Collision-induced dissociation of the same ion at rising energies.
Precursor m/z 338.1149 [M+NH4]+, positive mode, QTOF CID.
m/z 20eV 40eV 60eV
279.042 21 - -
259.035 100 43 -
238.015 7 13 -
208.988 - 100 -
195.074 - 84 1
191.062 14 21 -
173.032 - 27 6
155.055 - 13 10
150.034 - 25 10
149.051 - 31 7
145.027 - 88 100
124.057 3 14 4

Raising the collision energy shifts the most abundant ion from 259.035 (C10H9F2N2O2S+) to 145.027 (C7H4F3+).
fragments	279.042 C10H10F3N2O2S+, 259.035 C10H9F2N2O2S+, 238.015 C8H7F3NO2S+, 208.988 C7H4F3O2S+, 145.027 C7H4F3+
formula	C13H15F3N2O2S
smiles	CC(C)N(CCC#N)S(=O)(=O)c1ccc(C(F)(F)F)cc1
